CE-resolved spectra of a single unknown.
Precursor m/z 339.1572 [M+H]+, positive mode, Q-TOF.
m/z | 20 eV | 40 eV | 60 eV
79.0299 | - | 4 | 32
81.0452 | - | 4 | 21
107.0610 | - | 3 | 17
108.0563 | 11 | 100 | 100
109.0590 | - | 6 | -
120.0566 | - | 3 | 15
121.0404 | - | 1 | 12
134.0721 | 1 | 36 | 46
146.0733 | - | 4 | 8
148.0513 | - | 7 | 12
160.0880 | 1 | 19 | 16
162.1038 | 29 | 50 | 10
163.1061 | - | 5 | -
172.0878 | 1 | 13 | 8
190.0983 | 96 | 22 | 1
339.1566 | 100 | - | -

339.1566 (C17H19N6O2+) is most intense at low collision energy but is overtaken by 108.0563 (C5H6N3+) at high collision energy.
FRAGMENTS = 190.0983 C10H12N3O+, 172.0878 C10H10N3+, 162.1038 C9H12N3+, 160.0880 C9H10N3+, 148.0513 C7H6N3O+, 134.0721 C7H8N3+, 121.0404 C6H5N2O+, 120.0566 C6H6N3+
FORMULA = C17H18N6O2
SMILES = Cc1noc2ncc(NC(=O)C3CCN(c4cnccn4)CC3)cc12
